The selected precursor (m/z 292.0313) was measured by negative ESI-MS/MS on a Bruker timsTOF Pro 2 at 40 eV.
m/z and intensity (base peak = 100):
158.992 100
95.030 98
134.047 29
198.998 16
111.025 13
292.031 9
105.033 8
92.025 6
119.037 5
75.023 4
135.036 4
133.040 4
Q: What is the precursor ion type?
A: [M-H]-
Q: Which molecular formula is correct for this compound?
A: C11H8FN5O2S
Q: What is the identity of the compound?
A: 3-fluoro-N-{[1,2,4]triazolo[1,5-a]pyrimidin-2-yl}benzene-1-sulfonamide
Q: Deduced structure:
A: O=S(=O)(Nc1nc2ncccn2n1)c1cccc(F)c1
